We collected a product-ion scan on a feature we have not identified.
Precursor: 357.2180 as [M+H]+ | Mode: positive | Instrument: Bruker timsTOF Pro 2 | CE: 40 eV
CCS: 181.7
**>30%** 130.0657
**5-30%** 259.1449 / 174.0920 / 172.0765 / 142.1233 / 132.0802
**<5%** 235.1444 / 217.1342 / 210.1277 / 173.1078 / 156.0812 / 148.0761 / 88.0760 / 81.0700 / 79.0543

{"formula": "C21H28N2O3", "smiles": "CC(=O)N1CC(CCC(=O)N2CCOCC23CCCC3)c2ccccc21", "name": "3-(1-acetyl-2,3-dihydro-1H-indol-3-yl)-1-{9-oxa-6-azaspiro[4.5]decan-6-yl}propan-1-one"}
